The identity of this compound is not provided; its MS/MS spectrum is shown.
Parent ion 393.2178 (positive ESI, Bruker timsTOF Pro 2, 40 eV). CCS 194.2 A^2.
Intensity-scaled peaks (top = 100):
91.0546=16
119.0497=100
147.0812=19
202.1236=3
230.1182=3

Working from [M+H]+: M = 393.2178 - 1.0073 = 392.2105 Da.
Mass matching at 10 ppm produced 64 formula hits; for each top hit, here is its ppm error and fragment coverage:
C24H28N2O3 +1.4 ppm, 100%
C21H29FN2O4 -1.6 ppm, 100%
C19H29ClN6O +3.5 ppm, 100%
Result: C24H28N2O3 (+1.4 ppm, RDBE 12). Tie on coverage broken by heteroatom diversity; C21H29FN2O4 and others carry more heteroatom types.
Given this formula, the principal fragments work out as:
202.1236 C13H16NO+, loss of C11H13NO2
147.0812 C10H11O+, loss of C14H18N2O2
119.0497 C8H7O+, loss of C16H22N2O2
91.0546 C7H7+, loss of C17H22N2O3; benzyl/tropylium
With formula C24H28N2O3, the structure that explains the spectrum is c1cc(C(=O)N2CCCC(C(=O)NCCc3ccc4c(c3)CCO4)C2)ccc1C.
